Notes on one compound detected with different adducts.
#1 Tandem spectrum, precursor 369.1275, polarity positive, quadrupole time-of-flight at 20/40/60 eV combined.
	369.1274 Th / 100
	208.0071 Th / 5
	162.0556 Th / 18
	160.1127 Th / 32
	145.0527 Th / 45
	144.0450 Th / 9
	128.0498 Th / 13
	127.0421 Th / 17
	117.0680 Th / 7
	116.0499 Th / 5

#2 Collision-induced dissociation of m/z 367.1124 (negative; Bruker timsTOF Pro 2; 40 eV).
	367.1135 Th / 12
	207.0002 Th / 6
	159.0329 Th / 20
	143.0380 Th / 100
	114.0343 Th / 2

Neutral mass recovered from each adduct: 368.1202 from 369.1275 as [M+H]+, 368.1197 from 367.1124 as [M-H]-.
Formula: C20H20N2O3S
Fragments: from the [M+H]+ precursor, 160.1127 C11H14N+; 145.0527 C9H7NO+; 144.0450 C9H6NO+; 128.0498 C9H6N+; 117.0680 C9H9+
Smiles: O=c1ccc2cc(S(=O)(=O)N3CCCC3Cc3ccccc3)ccc2[nH]1
